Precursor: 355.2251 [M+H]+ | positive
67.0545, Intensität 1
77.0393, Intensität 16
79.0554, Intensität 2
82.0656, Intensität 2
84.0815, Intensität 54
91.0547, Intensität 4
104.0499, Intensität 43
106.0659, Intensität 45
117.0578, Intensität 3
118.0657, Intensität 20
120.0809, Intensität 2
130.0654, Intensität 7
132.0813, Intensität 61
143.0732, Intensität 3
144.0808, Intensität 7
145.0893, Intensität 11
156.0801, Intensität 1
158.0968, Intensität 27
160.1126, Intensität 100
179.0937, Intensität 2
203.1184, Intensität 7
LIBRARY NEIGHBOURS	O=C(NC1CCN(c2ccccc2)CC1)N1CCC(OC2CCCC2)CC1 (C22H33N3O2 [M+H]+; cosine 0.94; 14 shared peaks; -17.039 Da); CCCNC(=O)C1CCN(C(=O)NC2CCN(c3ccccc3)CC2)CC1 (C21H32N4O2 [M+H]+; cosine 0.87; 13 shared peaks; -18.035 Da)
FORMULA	C19H26N6O
FRAGMENTS	160.1126 C11H14N+, 132.0813 C9H10N+, 84.0815 C5H10N+
DIAGNOSTIC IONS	84.0815 = tetrahydropyridinium (piperidine type), 77.0393 = phenyl
RDBE	10
GROUPS	aniline nitrogen; urea; benzene ring; piperidine
SMILES	O=C(NC1CCN(c2ccccc2)CC1)N1CCCC(n2cncn2)C1
INSTRUMENT	Bruker timsTOF Pro 2
COLLISION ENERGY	60 eV
CCS	184.3
